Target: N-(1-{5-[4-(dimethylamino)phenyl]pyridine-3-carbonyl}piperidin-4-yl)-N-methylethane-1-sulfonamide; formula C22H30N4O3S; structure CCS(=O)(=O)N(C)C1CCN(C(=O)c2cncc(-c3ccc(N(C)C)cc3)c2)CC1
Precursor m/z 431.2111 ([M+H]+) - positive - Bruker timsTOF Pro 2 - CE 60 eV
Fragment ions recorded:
183.0917/817[C12H11N2+] 197.1077/1000[C13H13N2+] 198.1136/509 211.1223/354 212.1305/807 225.1387/883[C15H17N2+] 238.1337/293[C15H16N3+] 252.1493/658[C16H18N3+] 253.1387/617 254.1290/322[C15H16N3O+] 254.1647/522[C16H20N3+] 268.1447/755[C16H18N3O+]
